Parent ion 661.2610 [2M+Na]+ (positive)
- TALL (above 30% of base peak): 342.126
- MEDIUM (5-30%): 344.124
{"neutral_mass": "319.1354", "formula": "C16H21N3O2S", "precursor_ion": "C32H42N6NaO4S2+", "instrument": "Bruker timsTOF Pro 2", "collision_energy": "stepped 20/40/60 eV", "ccs": "244.3"}
